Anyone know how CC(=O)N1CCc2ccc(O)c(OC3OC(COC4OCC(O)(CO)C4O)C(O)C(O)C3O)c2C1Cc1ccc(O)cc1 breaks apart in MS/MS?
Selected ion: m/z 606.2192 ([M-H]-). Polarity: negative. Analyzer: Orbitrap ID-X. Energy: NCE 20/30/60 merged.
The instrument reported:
135.0451[4%];
162.0559[66%];
205.0737[5%];
206.0816[7%];
241.0861[9%];
312.1223[100%];
606.2192[3%]
